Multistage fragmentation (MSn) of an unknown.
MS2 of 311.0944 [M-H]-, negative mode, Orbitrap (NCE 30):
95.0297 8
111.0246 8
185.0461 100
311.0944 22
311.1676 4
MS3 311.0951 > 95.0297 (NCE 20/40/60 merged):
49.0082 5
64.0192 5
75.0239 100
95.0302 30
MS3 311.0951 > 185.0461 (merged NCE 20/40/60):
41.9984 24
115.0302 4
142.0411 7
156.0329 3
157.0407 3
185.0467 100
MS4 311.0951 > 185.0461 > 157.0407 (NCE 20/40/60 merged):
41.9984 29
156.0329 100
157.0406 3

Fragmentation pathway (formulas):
C16H12FN4O2- -(C10H8N4O2)-> C6H4F-
C16H12FN4O2- -(C7H7FO)-> C9H5N4O- -(N2)-> C9H5N2O-
- Composition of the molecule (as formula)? C16H13FN4O2
- SMILES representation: c1cc(F)cc(C(=O)Nc2cccc(-c3ncn[nH]3)c2)c1OC
